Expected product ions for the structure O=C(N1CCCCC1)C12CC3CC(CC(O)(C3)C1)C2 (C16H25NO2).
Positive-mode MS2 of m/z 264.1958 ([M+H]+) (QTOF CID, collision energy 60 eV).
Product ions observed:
(93.0705,100) = C7H9+ | (95.0500,77) = C6H7O+ | (77.0389,68) = C6H5+ | (91.0548,47) = C7H7+ | (109.0654,29) = C7H9O+ | (107.0865,25) = C8H11+ | (105.0709,16) = C8H9+ | (79.0546,16) = C6H7+
CCS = 160.3
